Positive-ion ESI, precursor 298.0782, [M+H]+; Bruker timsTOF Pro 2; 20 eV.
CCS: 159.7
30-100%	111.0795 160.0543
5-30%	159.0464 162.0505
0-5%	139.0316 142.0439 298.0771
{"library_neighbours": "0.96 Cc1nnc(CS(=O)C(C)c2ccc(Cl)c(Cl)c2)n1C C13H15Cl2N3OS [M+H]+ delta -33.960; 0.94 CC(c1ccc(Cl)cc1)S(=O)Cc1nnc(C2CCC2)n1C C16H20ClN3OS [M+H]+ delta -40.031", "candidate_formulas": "C13H16ClN3OS (+2.2 ppm), C12H16N3O2PS (+2.8 ppm), C8H10F3N5O4 (+8.2 ppm); 46 CHNOPSFCl formulas within 10 ppm", "formula": "C13H16ClN3OS", "fragments": "160.0543 C5H10N3OS+; 159.0464 C5H9N3OS+", "smiles": "Cc1nnc(CS(=O)C(C)c2ccccc2Cl)n1C"}
